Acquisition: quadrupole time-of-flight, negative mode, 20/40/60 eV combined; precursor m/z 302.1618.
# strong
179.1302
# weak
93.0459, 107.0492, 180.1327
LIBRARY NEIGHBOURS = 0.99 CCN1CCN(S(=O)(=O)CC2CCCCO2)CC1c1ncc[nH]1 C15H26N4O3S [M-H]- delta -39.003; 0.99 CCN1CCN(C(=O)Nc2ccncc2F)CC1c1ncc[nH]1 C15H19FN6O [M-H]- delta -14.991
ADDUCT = [M-H]-
FORMULA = C15H21N5O2
SMILES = CCN1CCN(C(=O)NCc2ccoc2)CC1c1ncc[nH]1
NAME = 4-ethyl-N-[(furan-3-yl)methyl]-3-(1H-imidazol-2-yl)piperazine-1-carboxamide
